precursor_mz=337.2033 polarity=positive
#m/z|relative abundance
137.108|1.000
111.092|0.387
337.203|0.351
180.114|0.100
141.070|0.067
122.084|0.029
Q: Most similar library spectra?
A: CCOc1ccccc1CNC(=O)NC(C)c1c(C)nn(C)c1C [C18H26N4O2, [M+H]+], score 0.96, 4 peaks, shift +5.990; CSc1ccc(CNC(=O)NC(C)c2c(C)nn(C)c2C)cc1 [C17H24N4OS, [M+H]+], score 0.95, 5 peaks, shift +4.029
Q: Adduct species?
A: [M+H]+
Q: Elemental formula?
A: C20H24N4O
Q: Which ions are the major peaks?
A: 180.114 C9H14N3O+; 141.070 C11H9+; 137.108 C8H13N2+; 111.092 C6H11N2+
Q: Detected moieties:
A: urea, benzene ring, pyrazole
Q: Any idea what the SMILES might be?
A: Cc1nn(C)c(C)c1C(C)NC(=O)NCc1cccc2ccccc12
Q: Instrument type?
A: Bruker timsTOF Pro 2
Q: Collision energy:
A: stepped 20/40/60 eV
Q: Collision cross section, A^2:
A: 177.2
